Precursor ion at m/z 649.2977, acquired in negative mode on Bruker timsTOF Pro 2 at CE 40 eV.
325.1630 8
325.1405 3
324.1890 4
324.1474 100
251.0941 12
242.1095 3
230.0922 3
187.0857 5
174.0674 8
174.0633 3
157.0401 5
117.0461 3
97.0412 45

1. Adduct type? [2M-H]-
2. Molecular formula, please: C17H19N5O2
3. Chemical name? 1-[2-(5-ethyl-1,2,4-oxadiazol-3-yl)pyrrolidin-1-yl]-2-(1H-indazol-3-yl)ethan-1-one
4. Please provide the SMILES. c1(C2CCCN2C(=O)Cc2n[nH]c3ccccc23)noc(CC)n1
